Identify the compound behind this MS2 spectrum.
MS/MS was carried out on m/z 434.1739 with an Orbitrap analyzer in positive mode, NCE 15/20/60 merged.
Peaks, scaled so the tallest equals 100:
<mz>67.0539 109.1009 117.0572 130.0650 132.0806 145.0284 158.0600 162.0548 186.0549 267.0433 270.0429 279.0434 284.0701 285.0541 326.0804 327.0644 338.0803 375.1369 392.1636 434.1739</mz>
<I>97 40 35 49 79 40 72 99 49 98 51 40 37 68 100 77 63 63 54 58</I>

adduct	[M+H]+
formula	C21H27N3O5S
smiles	COc1ccc(-c2c(C)noc2NC(C)=O)cc1S(=O)(=O)NCCC1=CCCCC1
name	N-[4-(3-{[2-(CYCLOHEX-1-EN-1-YL)ETHYL]SULFAMOYL}-4-METHOXYPHENYL)-3-METHYL-1,2-OXAZOL-5-YL]ACETAMIDE
